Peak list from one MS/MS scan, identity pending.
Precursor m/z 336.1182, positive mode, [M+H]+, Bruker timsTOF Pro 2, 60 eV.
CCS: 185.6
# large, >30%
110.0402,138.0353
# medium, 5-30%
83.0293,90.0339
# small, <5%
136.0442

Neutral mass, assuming [M+H]+: 336.1182 - 1.0073 = 335.1109 Da.
68 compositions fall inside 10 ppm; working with C16H18FN3O2S (+1.6 ppm; RDBE 9).
Candidate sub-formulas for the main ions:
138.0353 C7H5FNO+, loss of C9H14N2OS
110.0402 C6H5FN+, loss of C10H14N2O2S
90.0339 C6H4N+, loss of C10H15FN2O2S
The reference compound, CC(C)CC(=O)Nc1ccc(C(=O)N(C)c2nccs2)cc1F, has the formula C16H18FN3O2S.
